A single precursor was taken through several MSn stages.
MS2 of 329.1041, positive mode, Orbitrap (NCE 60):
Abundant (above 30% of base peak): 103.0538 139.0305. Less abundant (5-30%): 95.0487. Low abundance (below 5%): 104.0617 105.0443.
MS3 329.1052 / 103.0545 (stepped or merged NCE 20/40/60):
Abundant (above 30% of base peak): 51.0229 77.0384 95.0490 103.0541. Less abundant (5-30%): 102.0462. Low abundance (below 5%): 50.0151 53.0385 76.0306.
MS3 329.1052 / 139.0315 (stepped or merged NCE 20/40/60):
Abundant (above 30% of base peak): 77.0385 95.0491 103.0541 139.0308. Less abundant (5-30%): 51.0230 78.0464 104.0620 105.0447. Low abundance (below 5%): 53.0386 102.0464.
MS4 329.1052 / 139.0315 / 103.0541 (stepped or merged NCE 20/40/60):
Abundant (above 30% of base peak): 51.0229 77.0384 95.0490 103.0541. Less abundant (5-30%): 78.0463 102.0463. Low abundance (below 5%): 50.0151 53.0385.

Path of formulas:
C18H18ClN2O2+, minus C10H11ClN2O2 gives C8H7+
C18H18ClN2O2+, minus C10H10N2O2 gives C8H8Cl+, minus ClH gives C8H7+
{"adduct": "[M+H]+", "formula": "C18H17ClN2O2", "smiles": "c1(CCNC2CC(=O)N(c3ccccc3)C2=O)ccccc1Cl"}
